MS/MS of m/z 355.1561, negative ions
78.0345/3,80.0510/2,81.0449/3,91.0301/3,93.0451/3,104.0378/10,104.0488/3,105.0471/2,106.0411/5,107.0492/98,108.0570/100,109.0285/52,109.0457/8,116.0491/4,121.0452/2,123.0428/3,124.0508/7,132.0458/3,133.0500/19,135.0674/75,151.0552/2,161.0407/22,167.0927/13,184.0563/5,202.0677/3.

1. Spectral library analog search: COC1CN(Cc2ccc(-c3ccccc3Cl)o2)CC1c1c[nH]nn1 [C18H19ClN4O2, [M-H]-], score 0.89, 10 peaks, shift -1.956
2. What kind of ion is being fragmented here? [M-H]-
3. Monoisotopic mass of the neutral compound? 356.1649
4. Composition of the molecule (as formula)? C19H21FN4O2
5. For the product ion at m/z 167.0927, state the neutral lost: C12H9FO
6. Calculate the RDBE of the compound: 11
7. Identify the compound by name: 4-[(3S,4S)-1-{[5-(4-fluoro-2-methylphenyl)furan-2-yl]methyl}-4-methoxypyrrolidin-3-yl]-1H-1,2,3-triazole
8. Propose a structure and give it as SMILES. COC1CN(Cc2ccc(-c3ccc(F)cc3C)o2)CC1c1c[nH]nn1
9. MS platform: Bruker timsTOF Pro 2
10. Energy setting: 60 eV
11. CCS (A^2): 192.8
